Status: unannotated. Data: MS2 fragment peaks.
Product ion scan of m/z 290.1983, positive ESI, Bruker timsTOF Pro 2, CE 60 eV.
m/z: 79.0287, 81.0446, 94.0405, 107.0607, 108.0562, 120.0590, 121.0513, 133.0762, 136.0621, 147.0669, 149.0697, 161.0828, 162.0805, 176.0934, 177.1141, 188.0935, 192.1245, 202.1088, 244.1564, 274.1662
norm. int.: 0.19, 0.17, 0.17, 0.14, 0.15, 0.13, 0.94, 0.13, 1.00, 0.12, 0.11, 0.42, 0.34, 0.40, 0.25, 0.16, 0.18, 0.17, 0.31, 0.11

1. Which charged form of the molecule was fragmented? [M+H]+
2. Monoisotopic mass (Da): 289.1903
3. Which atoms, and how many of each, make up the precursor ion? C15H24N5O+
4. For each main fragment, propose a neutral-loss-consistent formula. 161.0828 C8H9N4+, 136.0621 C5H6N5+, 121.0513 C5H5N4+
5. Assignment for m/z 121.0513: C5H5N4+
6. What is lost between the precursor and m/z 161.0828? C7H15NO
7. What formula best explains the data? C15H23N5O
8. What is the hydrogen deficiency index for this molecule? 7
9. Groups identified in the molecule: aniline nitrogen
10. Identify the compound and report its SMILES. CC(C)(C)c1nnc2ccc(NC3CCOC3(C)C)nn12
